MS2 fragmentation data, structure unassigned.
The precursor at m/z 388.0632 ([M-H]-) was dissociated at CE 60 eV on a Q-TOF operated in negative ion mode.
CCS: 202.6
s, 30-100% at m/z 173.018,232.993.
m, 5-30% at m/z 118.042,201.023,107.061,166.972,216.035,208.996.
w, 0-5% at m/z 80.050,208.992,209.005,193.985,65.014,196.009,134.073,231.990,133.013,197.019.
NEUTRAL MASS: 389.0713
FORMULA: C17H16ClN5O2S
RDBE: 12
GROUPS: amide, benzene ring, thiazole, aryl chloride
SMILES: CC1(Cn2cc(C(=O)Nc3nc(-c4ccccc4Cl)cs3)nn2)COC1
